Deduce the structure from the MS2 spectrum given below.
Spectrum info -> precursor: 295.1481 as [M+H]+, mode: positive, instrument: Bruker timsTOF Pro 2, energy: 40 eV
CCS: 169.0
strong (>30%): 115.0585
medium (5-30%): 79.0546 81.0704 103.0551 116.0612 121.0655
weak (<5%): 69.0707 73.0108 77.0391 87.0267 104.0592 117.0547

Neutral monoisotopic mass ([M+H]+): 295.1481 - 1.0073 = 294.1408 Da
Even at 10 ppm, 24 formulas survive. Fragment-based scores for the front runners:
C8H22N8S2 -0.2 ppm, 80%
C12H23FN2O3S -1.8 ppm, 94%
C15H22N2O2S +2.1 ppm, 97%
C10H23ClN6S +5.0 ppm, 80%
C8H19FN8OS +7.4 ppm, 97%
Fragment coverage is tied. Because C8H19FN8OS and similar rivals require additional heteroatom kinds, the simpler C15H22N2O2S is chosen (+2.1 ppm; RDBE 6).
Interpreting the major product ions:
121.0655 C8H9O+, loss of C7H14N2OS
115.0585 C6H11S+, loss of C9H12N2O2
103.0551 C8H7+, loss of C7H16N2O2S
81.0704 C6H9+, loss of C9H14N2O2S
79.0546 C6H7+, loss of C9H16N2O2S
We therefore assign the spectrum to c1(C(CO)NC(=O)NCC2(C)CCCS2)ccccc1, a compound of formula C15H22N2O2S.
